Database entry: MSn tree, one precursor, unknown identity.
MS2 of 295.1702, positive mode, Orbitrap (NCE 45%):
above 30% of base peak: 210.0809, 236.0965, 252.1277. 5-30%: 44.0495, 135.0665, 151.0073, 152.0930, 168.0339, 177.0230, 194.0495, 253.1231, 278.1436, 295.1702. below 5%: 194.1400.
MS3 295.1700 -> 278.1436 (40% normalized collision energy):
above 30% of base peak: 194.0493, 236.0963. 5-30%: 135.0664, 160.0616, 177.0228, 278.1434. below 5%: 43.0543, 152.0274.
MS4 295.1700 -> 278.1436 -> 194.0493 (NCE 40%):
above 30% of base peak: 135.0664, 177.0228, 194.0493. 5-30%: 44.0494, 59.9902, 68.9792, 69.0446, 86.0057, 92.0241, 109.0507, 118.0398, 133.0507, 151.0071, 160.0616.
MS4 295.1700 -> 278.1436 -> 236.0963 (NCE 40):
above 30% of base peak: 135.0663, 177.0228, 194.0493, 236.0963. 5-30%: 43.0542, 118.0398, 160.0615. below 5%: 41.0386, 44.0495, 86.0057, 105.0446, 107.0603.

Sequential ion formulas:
C13H23N6S+ -(H3N)-> C13H20N5S+ -(C6H12)-> C7H8N5S+
C13H23N6S+ -(H3N)-> C13H20N5S+ -(C3H6)-> C10H14N5S+
adduct: [M+H]+
formula: C13H22N6S
smiles: CCCNc1nc(SCCC)nc2c1cnn2CCN
